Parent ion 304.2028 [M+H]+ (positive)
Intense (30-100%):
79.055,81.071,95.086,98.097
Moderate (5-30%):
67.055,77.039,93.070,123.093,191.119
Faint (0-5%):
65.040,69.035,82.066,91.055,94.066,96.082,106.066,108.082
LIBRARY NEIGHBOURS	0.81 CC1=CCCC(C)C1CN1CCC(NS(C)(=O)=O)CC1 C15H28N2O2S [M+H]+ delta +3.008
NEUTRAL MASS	303.1947
FORMULA	C17H25N3O2
PRECURSOR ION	C17H26N3O2+
FRAGMENTS	98.097 C6H12N+, 95.086 C7H11+, 81.071 C6H9+
SMILES	CC(=O)NC1(c2noc(C3(C)CC=CCC3)n2)CCCCC1
NAME	N-{1-[5-(1-methylcyclohex-3-en-1-yl)-1,2,4-oxadiazol-3-yl]cyclohexyl}acetamide
INSTRUMENT	Bruker timsTOF Pro 2
COLLISION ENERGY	60 eV
CCS	171.7
